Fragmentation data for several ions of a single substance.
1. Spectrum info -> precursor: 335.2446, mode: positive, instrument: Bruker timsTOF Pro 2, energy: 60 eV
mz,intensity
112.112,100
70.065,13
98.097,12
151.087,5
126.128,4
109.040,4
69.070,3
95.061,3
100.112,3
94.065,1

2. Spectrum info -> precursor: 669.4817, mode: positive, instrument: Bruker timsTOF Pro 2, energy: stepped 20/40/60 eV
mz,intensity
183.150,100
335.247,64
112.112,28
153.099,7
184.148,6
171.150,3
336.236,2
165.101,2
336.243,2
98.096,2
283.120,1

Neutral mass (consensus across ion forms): 334.2373 from 335.2446 as [M+H]+; 334.2372 from 669.4817 as [2M+H]+
FORMULA	C18H30N4O2
FRAGMENTS	from the [2M+H]+ precursor, 183.150 C10H19N2O+, 112.112 C7H14N+
SMILES	C(NC(C)C(=O)N1CCC(C)CC1)C1CCOC1c1cnn(C)c1
NAME	2-({[2-(1-methyl-1H-pyrazol-4-yl)oxolan-3-yl]methyl}amino)-1-(4-methylpiperidin-1-yl)propan-1-one
